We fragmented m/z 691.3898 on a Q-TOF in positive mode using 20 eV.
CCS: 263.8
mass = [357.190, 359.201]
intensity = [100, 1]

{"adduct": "[2M+Na]+", "formula": "C17H26N4O3", "precursor_ion": "C34H52N8NaO6+"}
